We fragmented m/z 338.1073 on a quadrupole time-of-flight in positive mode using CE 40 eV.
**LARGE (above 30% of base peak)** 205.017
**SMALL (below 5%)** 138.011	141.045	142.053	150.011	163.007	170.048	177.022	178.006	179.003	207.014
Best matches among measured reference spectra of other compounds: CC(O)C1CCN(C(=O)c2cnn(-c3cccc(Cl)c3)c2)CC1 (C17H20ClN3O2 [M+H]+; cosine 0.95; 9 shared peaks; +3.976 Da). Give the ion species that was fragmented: [M+H]+. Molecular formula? C16H17ClFN3O2. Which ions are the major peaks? 205.017 C10H6ClN2O+. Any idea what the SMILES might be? O=C(c1cnn(-c2ccccc2Cl)c1)N1CCCOC(CF)C1.
